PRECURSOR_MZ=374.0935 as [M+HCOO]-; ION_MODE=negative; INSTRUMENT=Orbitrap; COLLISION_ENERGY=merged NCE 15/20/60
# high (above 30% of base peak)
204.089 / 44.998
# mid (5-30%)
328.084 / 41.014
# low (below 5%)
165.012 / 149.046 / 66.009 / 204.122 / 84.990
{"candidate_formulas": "C13H9F2N9 (+1.2 ppm), C15H15N5O2S (+2.0 ppm), C10H10F3N9O (-2.3 ppm), C7H16F5N5O2S (+2.5 ppm), C12H19ClF3N3S (+3.8 ppm); 29 CHNOPSFCl formulas within 5 ppm", "formula": "C15H15N5O2S", "fragments": "204.089 C9H10N5O-, 149.046 C6H5N4O-", "groups": "amide; thiophene; pyrimidine", "smiles": "Cc1cc(OC2CN(C(=O)Cc3ccsc3)C2)n2ncnc2n1", "name": "1-[3-({5-methyl-[1,2,4]triazolo[1,5-a]pyrimidin-7-yl}oxy)azetidin-1-yl]-2-(thiophen-3-yl)ethan-1-one"}
